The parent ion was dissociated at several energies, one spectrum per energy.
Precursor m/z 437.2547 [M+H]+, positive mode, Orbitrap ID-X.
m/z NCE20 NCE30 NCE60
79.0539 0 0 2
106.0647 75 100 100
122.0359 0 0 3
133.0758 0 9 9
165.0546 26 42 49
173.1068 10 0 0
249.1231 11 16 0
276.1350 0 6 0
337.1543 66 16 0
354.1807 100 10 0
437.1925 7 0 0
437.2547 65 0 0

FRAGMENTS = 337.1543 C20H21N2O3+; 249.1231 C13H17N2O3+; 165.0546 C9H9O3+; 106.0647 C7H8N+
FORMULA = C25H32N4O3
SMILES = COc1cccc(C(=O)N2CCC3(C2)NCc2ccccc2N=C3NC(C)(C)C)c1OC
